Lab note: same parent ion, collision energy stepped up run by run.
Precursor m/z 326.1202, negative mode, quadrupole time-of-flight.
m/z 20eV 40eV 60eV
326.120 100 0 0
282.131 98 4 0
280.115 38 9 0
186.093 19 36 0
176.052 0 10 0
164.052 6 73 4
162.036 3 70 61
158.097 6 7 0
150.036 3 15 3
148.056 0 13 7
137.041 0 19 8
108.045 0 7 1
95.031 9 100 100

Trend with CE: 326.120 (C19H17FNO3-) dominant early, 95.031 (C6H4F-) dominant late.
adduct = [M-H]-
fragments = 282.131 C18H17FNO-; 280.115 C18H15FNO-; 186.093 C12H12NO-; 176.052 C10H7FNO-; 164.052 C9H7FNO-; 162.036 C9H5FNO-; 150.036 C8H5FNO-; 148.056 C9H7FN-
formula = C19H18FNO3
smiles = O=C(O)c1ccccc1C1CCN(C(=O)c2ccc(F)cc2)CC1
